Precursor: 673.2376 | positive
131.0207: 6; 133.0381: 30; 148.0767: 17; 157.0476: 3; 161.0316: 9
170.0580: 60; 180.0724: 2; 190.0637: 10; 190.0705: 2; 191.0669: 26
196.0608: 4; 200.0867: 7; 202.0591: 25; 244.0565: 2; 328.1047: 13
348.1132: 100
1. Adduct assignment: [2M+Na]+
2. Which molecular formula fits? C15H17F2N3O3
3. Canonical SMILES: Cc1cc(NC(=O)CN(C)Cc2ccccc2OC(F)F)no1
4. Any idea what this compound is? 2-({[2-(difluoromethoxy)phenyl]methyl}(methyl)amino)-N-(5-methyl-1,2-oxazol-3-yl)acetamide
5. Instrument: Bruker timsTOF Pro 2
6. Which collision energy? 60 eV
7. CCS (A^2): 259.7
